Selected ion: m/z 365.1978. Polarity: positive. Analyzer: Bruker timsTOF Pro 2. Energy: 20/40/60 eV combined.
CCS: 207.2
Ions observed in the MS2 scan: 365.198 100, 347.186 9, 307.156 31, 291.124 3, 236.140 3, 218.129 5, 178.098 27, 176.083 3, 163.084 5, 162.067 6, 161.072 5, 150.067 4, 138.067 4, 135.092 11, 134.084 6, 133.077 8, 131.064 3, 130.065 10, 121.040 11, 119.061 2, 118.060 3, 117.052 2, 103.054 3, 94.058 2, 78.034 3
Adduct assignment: [M+H]+. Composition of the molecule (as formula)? C21H24N4O2. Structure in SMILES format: CC1CN(c2ccc(C(=O)NC(C)c3ccc(C#N)cc3)cn2)CC(C)O1.
